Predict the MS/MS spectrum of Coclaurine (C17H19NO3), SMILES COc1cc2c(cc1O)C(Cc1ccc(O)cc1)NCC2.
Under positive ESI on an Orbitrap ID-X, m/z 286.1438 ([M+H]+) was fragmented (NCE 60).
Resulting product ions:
- +++ (30-100%): 107.049 [C7H7O+]
- ++ (5-30%): 115.054 [C9H7+] 143.049 [C10H7O+] 194.073 [C14H10O+] 209.096 [C15H13O+]
- + (0-5%): 191.085 [C15H11+] 160.052 [C10H8O2+] 137.059 [C8H9O2+] 131.049 [C9H7O+] 145.064 [C10H9O+] 91.054 [C7H7+] 166.078 [C13H10+]
